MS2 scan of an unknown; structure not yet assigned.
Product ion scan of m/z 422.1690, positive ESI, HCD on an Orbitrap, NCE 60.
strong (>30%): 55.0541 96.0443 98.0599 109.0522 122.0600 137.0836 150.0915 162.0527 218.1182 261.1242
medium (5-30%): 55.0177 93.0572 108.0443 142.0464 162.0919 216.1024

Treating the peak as [M+H]+ leaves a neutral of 422.1690 - 1.0073 = 421.1617 Da.
Elemental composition C21H22F3N3O3 (+0.9 ppm, RDBE 11), picked from 79 formulas within 5 ppm.
Sub-formulas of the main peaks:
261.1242 C14H17N2O3+, loss of C7H6F3N
162.0527 C7H7F3N+, loss of C14H16N2O3
150.0915 C9H12NO+, loss of C12H11F3N2O2
137.0836 C8H11NO+, loss of C13H12F3N2O2
122.0600 C7H8NO+, loss of C14H15F3N2O2
109.0522 C6H7NO+, loss of C15H16F3N2O2
98.0599 C5H8NO+, loss of C16H15F3N2O2
96.0443 C5H6NO+, loss of C16H17F3N2O2
55.0541 C4H7+, loss of C17H16F3N3O3
Identified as c1cc(C(F)(F)F)ccc1NC(=O)NCC1CC(=O)N(c2ccc(OCC)cc2)C1 (molecular formula C21H22F3N3O3).
